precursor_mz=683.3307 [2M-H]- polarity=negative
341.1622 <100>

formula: C18H22N4O3
instrument: Bruker timsTOF Pro 2
collision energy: 20 eV
ccs: 259.8
